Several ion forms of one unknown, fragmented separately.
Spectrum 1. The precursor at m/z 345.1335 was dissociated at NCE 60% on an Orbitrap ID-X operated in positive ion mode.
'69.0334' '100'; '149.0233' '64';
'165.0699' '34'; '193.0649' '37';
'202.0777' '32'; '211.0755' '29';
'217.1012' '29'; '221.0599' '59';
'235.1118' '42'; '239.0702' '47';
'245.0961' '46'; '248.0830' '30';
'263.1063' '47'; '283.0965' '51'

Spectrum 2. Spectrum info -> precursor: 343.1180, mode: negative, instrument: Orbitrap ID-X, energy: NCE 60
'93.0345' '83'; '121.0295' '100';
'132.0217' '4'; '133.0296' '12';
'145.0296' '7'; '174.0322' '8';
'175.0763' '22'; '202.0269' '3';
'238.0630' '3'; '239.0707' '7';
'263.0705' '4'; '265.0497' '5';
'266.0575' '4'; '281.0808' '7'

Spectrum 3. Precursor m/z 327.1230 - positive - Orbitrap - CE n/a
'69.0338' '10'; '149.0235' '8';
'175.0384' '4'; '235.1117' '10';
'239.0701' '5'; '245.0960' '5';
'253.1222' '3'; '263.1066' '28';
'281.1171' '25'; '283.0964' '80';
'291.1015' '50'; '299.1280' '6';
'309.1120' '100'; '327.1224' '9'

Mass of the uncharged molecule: 344.1262 from 345.1335 as [M+H]+; 344.1253 from 343.1180 as [M-H]-; 344.1263 from 327.1230 as [M+H-H2O]+.
Write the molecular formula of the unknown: C19H20O6. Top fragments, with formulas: from the [M+H]+ precursor, 283.0965 C17H15O4+; 263.1063 C18H15O2+; 221.0599 C15H9O2+; 149.0233 C8H5O3+; 69.0334 C4H5O+. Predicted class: Benzenoids > Tetralins. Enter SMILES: C1(C)CC(=O)C2=C(C1)CC(O)C1(O)C2C(=O)c2cccc(O)c2C1O. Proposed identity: Elmycin A.
